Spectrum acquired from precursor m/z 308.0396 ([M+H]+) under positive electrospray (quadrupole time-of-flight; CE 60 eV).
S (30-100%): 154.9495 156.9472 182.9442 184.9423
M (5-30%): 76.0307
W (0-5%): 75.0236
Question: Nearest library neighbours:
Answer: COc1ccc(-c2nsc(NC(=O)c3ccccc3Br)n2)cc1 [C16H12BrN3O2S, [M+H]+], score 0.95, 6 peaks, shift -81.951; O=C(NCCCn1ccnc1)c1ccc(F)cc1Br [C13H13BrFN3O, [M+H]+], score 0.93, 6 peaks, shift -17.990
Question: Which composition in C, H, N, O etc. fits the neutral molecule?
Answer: C13H14BrN3O
Question: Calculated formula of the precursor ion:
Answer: C13H15BrN3O+
Question: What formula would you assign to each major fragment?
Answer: 182.9442 C7H4BrO+; 154.9495 C6H4Br+; 76.0307 C6H4+; 75.0236 C6H3+
Question: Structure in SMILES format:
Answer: O=C(NCCCn1ccnc1)c1ccc(Br)cc1
